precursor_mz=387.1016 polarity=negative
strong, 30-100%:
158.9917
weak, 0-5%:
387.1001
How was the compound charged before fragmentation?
[M+HCOO]-
Molecular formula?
C15H19FN2O4S
Annotate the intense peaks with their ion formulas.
158.9917 C6H4FO2S-
Proper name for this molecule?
1-[3-(4-fluorobenzenesulfonyl)propanoyl]piperidine-4-carboxamide
Annotation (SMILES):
NC(=O)C1CCN(C(=O)CCS(=O)(=O)c2ccc(F)cc2)CC1
Instrument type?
Bruker timsTOF Pro 2
Collision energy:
20 eV
CCS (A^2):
182.4
